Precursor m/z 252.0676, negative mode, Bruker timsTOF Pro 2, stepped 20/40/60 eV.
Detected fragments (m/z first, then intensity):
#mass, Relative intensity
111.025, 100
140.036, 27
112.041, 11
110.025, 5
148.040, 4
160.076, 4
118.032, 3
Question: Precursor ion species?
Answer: [M-H]-
Question: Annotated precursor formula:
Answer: C12H11FNO4-
Question: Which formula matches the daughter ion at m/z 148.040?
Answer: C8H6NO2-
Question: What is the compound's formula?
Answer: C12H12FNO4
Question: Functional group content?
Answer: carboxylic acid, amide, benzene ring, aryl fluoride
Question: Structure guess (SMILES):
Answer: c1ccc(OCC(=O)NC2(C(=O)O)CC2)c(F)c1
